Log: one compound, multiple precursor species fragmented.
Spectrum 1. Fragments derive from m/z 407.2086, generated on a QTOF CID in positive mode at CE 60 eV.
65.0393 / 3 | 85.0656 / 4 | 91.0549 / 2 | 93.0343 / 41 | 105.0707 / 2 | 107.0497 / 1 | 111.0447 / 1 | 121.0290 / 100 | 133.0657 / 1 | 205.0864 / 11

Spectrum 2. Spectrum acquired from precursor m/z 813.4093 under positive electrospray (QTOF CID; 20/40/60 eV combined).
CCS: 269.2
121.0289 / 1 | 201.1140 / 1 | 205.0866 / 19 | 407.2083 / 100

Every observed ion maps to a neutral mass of 406.2013 from 407.2086 as [M+H]+; 406.2010 from 813.4093 as [2M+H]+.
FORMULA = C23H26N4O3
FRAGMENTS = from the [M+H]+ precursor, 205.0864 C12H13O3+; 121.0290 C7H5O2+; 93.0343 C6H5O+; 85.0656 C5H9O+; 65.0393 C5H5+
SMILES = O=C(c1cccc(OCC2CCCO2)c1)N1CCC(c2nnc3ccccn23)CC1
